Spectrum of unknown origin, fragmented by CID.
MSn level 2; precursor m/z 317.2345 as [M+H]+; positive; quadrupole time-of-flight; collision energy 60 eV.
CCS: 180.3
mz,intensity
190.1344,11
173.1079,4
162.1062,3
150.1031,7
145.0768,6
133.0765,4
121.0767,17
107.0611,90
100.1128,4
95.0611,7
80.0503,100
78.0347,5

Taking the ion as [M+H]+, the neutral mass is 317.2345 - 1.0073 = 316.2272 Da.
With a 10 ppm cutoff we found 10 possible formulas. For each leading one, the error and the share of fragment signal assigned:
C15H29FN4O2 -0.7 ppm, 44%
C16H33N2O2P -2.3 ppm, 44%
C18H28N4O +2.9 ppm, 99%
C11H25FN10 +7.8 ppm, 89%
On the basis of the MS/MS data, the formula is C18H28N4O (+2.9 ppm; 7 rings and double bonds).
So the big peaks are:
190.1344 C11H16N3+, loss of C7H13NO
173.1079 C11H13N2+, loss of C7H16N2O
150.1031 C8H12N3+, loss of C10H17NO
145.0768 C9H9N2+, loss of C9H20N2O
121.0767 C7H9N2+, loss of C11H20N2O
107.0611 C6H7N2+, loss of C12H22N2O
95.0611 C5H7N2+, loss of C13H22N2O
80.0503 C5H6N+, loss of C13H23N3O
78.0347 C5H4N+, loss of C13H25N3O
Taken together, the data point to 4-{[3-(azepane-1-carbonyl)piperidin-1-yl]methyl}pyridin-2-amine (C18H28N4O; Nc1cc(CN2CCCC(C(=O)N3CCCCCC3)C2)ccn1).
